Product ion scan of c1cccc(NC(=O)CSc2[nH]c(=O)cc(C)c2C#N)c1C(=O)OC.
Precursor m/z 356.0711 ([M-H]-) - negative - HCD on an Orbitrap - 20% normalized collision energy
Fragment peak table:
{(90.985,0.036),(133.040,0.027),(136.039,0.312),(148.050,0.024),(152.016,0.045),(165.011,0.100),(177.011,0.029),(179.027,1.000),(205.006,0.393),(250.061,0.059),(282.086,0.307),(324.042,0.138),(356.069,0.127)}
